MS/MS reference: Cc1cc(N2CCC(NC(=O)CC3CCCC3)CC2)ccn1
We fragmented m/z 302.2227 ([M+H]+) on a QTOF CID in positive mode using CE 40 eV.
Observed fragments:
30-100%: m/z 121.077 175.124 302.223
5-30%: m/z 109.077 192.150
0-5%: m/z 83.086 108.069 135.093 147.092 194.155
Collision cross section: 183.1
